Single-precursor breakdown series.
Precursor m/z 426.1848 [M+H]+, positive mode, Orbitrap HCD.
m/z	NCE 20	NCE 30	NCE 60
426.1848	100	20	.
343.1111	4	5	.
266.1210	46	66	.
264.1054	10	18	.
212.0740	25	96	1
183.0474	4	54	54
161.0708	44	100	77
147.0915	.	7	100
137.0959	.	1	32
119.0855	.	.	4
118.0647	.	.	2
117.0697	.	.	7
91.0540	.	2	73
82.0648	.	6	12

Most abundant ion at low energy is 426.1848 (C23H28N3O3S+); at high energy it is 147.0915 (C9H11N2+).
Q: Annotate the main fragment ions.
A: 266.1210 C14H20NO2S+, 264.1054 C14H18NO2S+, 212.0740 C10H14NO2S+, 183.0474 C9H11O2S+, 161.0708 C9H9N2O+, 147.0915 C9H11N2+, 91.0540 C7H7+, 82.0648 C5H8N+
Q: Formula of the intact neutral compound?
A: C23H27N3O3S
Q: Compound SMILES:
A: CCCc1ccc(S(=O)(=O)N2CCC(n3cnc4c(C)cccc4c3=O)CC2)cc1
Q: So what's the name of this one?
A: 8-METHYL-3-[1-(4-PROPYLBENZENESULFONYL)PIPERIDIN-4-YL]-3,4-DIHYDROQUINAZOLIN-4-ONE
